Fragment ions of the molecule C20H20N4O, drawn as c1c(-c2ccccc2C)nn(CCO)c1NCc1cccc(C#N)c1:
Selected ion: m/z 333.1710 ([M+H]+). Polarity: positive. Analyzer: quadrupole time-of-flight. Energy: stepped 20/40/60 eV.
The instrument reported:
89.039 4 C7H5+
116.050 21 C8H6N+
117.058 4 C8H7N+
130.066 31
144.081 3
157.077 4 C10H9N2+
173.096 32
184.088 2 C11H10N3+
186.103 15 C11H12N3+
287.130 2 C18H15N4+
289.146 4 C18H17N4+
333.172 100 C20H21N4O+
